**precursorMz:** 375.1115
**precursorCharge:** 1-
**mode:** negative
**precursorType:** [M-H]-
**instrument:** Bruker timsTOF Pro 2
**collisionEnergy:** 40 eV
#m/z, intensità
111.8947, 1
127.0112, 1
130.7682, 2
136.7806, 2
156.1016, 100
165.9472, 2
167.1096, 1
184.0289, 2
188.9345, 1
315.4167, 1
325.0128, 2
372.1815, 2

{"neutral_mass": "376.1190", "formula": "C19H21ClN2O4", "fragments": "156.1016 C8H14NO2-", "smiles": "OC(=O)CCC1CCCCN1C(=O)Cc1coc(-c2ccc(Cl)cc2)n1"}
